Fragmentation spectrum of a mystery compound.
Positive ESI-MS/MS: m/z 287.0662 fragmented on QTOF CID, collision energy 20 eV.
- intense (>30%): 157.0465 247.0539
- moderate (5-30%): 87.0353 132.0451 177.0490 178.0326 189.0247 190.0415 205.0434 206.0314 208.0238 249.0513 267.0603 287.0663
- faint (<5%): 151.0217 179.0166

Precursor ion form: [M+H]+
Neutral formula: C12H12F2N2O2S
Enter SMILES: Cc1nnc(CSCc2cccc(OC(F)F)c2)o1
